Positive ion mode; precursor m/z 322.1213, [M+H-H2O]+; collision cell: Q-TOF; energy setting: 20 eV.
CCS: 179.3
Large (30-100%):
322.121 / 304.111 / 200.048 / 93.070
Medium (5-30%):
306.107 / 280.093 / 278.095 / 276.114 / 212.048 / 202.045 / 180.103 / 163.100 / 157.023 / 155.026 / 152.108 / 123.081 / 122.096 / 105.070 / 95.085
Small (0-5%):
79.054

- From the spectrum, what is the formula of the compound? C17H22ClNO4
- Formula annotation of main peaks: 304.111 C17H19ClNO2+, 200.048 C9H11ClNO2+, 155.026 C8H8ClO+, 123.081 C8H11O+, 93.070 C7H9+
- Which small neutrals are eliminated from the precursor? H2O (water) to 304.111
- What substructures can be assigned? amide; alcohol; benzene ring; aryl chloride
- Structure, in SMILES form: Cc1cc(Cl)ccc1OCC(=O)NCC1CC2CC1C(O)C2O
